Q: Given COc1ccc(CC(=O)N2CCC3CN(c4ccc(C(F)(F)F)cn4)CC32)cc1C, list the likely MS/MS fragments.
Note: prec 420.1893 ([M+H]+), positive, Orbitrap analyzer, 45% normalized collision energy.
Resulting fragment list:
strong (>30%): 96.0803 [C6H10N+] 135.0799 [C9H11O+] 258.1210 [C12H15F3N3+]
medium (5-30%): 241.0944 [C12H12F3N2+]
weak (<5%): 229.0943 [C11H12F3N2+]
